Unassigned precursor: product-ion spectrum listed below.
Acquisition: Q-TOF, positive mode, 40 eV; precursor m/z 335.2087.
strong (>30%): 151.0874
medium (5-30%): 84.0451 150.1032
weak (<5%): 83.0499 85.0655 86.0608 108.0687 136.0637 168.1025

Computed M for [M+H]+: 335.2087 - 1.0073 = 334.2014
Considering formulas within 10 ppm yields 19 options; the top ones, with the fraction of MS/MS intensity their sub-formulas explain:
C14H27FN4O4 -0.6 ppm, 100%
C10H26N10OS +0.7 ppm, 100%
C17H26N4O3 +2.8 ppm, 100%
C11H27N8O2P +5.9 ppm, 100%
Fragment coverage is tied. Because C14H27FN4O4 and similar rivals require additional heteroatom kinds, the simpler C17H26N4O3 is chosen (+2.8 ppm; RDBE 7).
Annotated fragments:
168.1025 C9H14NO2+, loss of C8H13N3O
151.0874 C8H11N2O+, loss of C9H16N2O2
150.1032 C8H12N3+, loss of C9H15NO3
136.0637 C7H8N2O+, loss of C10H19N2O2
84.0451 C4H6NO+, loss of C13H21N3O2
83.0499 C5H7O+, loss of C12H20N4O2
Putative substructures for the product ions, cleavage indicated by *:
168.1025 *C1CCN(C2CCOCC2)C1=O
151.0874 *C(=O)c1cc(C(C)C)n(C)n1
84.0451 *C1CCN(*)C1=O
83.0499 *C1CCOCC1
Our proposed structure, CC(C)c1cc(C(=O)NC2CCN(C3CCOCC3)C2=O)nn1C, matches the formula C17H26N4O3.
